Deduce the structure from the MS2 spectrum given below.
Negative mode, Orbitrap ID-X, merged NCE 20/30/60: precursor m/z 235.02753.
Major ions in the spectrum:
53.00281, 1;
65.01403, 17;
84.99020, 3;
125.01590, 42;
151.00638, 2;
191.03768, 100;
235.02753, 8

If [M-H]- is correct, the neutral compound is 235.02753 + 1.0073 = 236.0348 Da.
Even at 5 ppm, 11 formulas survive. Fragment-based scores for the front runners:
C9H5FN4O3 +1.0 ppm, 98%
C10H9N2O3P -1.2 ppm, 98%
C11H9ClN2O2 -1.9 ppm, 98%
C6H6F2N4O4 -3.8 ppm, 97%
Both C11H9ClN2O2 and C9H5FN4O3 account for the product ions equally. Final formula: C11H9ClN2O2 (-1.9 ppm, RDBE 8).
Proposed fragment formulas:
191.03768 C10H8ClN2-, loss of carbon dioxide (CO2)
125.01590 C7H6Cl-, loss of C4H2N2O2
65.01403 C3HN2-, loss of C8H7ClO2
Putative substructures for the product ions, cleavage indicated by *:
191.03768 *c1cnn(Cc2ccc(Cl)cc2)c1
125.01590 *Cc1ccc(Cl)cc1
65.01403 *c1cnn(*)c1
Everything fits 1-(4-chlorobenzyl)-1H-pyrazole-4-carboxylic acid, C11H9ClN2O2, SMILES OC(=O)c1cnn(Cc2ccc(Cl)cc2)c1.
Other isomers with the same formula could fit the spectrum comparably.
